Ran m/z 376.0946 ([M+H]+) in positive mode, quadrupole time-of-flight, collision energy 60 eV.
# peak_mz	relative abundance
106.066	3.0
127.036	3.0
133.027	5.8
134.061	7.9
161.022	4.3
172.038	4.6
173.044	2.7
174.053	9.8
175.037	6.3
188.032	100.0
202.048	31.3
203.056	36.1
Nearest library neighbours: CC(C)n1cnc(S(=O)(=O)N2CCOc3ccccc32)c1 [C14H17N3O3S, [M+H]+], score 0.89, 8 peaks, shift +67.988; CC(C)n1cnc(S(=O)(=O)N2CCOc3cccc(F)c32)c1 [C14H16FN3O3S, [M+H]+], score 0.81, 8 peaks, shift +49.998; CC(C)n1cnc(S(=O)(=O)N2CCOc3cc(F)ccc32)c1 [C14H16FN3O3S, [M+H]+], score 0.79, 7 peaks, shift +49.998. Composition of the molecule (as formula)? C15H16F3N3O3S. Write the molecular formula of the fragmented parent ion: C15H17F3N3O3S+. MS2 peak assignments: 202.048 C9H7F3NO+; 188.032 C8H5F3NO+; 174.053 C8H7F3N+. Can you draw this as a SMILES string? CC(C)n1cnc(S(=O)(=O)N2CCOc3ccc(C(F)(F)F)cc32)c1.
